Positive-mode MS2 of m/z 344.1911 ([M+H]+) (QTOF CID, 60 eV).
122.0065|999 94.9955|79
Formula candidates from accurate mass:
C15H26FN5OS (-1.1 ppm), C13H29NO9 (-1.2 ppm), C18H25N5S (+2.2 ppm), C9H26ClN9O3 (-2.6 ppm), C15H31F2NOS2 (+6.7 ppm); 35 CHNOPSFCl formulas within 10 ppm
Identify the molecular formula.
C18H25N5S
Output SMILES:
CN(Cc1ccc(C#N)s1)CC1CCCN(C)C1c1cnn(C)c1
